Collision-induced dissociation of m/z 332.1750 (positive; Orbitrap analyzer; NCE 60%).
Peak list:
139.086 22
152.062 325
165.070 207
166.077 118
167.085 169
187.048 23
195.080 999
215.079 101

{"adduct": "[M+H]+", "formula": "C21H21N3O", "smiles": "Cn1nc2c(c1NC(=O)c1ccc(Cc3ccccc3)cc1)CCC2"}
